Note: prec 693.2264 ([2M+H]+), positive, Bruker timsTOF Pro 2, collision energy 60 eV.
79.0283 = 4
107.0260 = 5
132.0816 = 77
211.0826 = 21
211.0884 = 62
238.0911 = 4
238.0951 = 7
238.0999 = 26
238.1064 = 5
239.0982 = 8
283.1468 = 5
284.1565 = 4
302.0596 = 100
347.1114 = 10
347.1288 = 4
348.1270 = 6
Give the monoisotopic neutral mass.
346.1100
Neutral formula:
C16H18N4O3S
Output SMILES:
CN(C)S(=O)(=O)c1ccc2c(c1)N(C(=O)c1cnccn1)CCC2
